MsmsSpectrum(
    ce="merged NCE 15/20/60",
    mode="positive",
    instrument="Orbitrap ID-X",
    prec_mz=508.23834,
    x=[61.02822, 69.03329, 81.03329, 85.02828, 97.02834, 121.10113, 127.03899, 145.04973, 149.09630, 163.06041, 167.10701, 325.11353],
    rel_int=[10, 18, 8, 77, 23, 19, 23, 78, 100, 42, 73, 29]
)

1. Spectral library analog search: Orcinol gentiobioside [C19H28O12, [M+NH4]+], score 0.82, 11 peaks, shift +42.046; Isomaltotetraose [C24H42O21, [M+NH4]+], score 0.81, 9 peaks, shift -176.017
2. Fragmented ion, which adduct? [M+NH4]+
3. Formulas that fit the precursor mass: C22H33F2N2O6P (+0.2 ppm), C24H31FN4O4S (-1.0 ppm), C22H34O12 (-1.0 ppm), C15H34N6O10S (-2.4 ppm); 142 CHNOPSFCl formulas within 5 ppm
4. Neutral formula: C22H34O12
5. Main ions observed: 149.09630 C10H13O+; 145.04973 C6H9O4+; 85.02828 C4H5O2+
6. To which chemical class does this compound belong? Organic oxygen compounds > Organooxygen compounds > Carbohydrates and carbohydrate conjugates
7. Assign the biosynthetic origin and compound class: Terpenoids; Monoterpenoids
8. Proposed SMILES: CC1=C(C(=O)OC2OC(COC3OC(CO)C(O)C(O)C3O)C(O)C(O)C2O)C(C)(C)CC=C1
9. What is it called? jasminoside R
10. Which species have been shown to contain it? Gardenia jasminoides
